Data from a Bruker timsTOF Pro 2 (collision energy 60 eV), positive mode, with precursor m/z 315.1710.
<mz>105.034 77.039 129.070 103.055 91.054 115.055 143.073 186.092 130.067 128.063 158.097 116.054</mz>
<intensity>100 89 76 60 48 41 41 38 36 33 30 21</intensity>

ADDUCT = [M+H]+
FORMULA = C18H22N2O3
SMILES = COC1(C)CN(C(=O)CCCc2ncc(-c3ccccc3)o2)C1
NAME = 1-(3-methoxy-3-methylazetidin-1-yl)-4-(5-phenyl-1,3-oxazol-2-yl)butan-1-one
